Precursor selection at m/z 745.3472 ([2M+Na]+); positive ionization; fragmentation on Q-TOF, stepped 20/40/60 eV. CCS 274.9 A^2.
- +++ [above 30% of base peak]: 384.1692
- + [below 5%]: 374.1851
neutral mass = 361.1790
formula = C22H23N3O2
